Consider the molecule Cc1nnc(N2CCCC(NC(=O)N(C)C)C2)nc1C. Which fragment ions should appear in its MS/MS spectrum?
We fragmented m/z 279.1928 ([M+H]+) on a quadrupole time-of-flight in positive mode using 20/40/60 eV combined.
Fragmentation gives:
ABUNDANT (30-100%)	234.1356
LESS ABUNDANT (5-30%)	81.0448,137.0831,163.0986,191.1297
LOW ABUNDANCE (0-5%)	72.0445,109.0761,110.0713
